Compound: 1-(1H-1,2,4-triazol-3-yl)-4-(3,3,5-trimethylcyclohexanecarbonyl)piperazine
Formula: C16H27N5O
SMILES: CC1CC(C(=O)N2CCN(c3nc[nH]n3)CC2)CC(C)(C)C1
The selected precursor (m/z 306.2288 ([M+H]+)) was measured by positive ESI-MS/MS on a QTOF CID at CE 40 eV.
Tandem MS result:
69.071 (9)
83.087 (21)
111.067 (37)
125.133 (9)
152.094 (6)
154.110 (100)
Collision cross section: 178.6
